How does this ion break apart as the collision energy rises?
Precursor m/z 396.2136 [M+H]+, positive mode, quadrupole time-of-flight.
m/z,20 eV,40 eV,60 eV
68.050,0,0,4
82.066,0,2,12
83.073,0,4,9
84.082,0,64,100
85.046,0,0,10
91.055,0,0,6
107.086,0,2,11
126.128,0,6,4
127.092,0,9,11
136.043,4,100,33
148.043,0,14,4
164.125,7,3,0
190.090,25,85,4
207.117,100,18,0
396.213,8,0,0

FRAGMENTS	190.090 C8H16NO2S+, 148.043 C5H10NO2S+, 136.043 C4H10NO2S+, 127.092 C8H12F+, 84.082 C5H10N+, 82.066 C5H8N+
FORMULA	C17H31F2N3O3S
SMILES	CCCS(=O)(=O)N1CCC(NC(=O)NC(C)C2CCC(F)(F)CC2)CC1
